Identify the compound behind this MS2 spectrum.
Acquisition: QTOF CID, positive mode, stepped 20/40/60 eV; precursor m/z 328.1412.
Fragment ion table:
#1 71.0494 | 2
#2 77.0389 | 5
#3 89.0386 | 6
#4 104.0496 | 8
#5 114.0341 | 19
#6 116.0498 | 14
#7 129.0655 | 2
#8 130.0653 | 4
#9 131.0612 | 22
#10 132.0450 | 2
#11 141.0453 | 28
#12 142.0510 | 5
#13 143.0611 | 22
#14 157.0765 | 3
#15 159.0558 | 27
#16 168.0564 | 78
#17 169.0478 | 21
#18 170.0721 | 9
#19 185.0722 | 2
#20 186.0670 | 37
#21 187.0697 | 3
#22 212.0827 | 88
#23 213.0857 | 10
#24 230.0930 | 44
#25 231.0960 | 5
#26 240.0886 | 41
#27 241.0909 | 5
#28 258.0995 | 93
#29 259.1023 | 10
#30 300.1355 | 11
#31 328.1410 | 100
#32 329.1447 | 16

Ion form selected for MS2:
[M+H]+
Give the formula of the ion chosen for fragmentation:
C16H18N5O3+
Fragmentation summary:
258.0995 C12H12N5O2+; 240.0886 C12H10N5O+; 77.0389 C6H5+
Informative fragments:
77.0389 = phenyl
Deduce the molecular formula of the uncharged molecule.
C16H17N5O3
Please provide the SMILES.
c1ccccc1-n1nnc2c(=O)n(CCOC3CCOC3)cnc21
